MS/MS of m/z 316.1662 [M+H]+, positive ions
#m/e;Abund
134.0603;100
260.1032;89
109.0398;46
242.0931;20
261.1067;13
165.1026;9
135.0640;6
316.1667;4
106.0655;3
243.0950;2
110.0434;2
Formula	C17H21N3O3
Neutral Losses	C4H8 (butene) to 260.1032
Groups	carboxylic acid, amide, benzene ring, pyrazole
Smiles	Cc1ccc(NC(=O)c2cc(C)n(C(C)(C)C)n2)cc1C(=O)O
Instrument	Bruker timsTOF Pro 2
Collision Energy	20 eV
Ccs	182.5
